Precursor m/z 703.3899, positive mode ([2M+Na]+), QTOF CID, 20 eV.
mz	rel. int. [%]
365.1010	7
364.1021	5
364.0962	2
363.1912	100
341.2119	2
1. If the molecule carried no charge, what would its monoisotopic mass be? 340.2012
2. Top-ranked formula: C18H24N6O
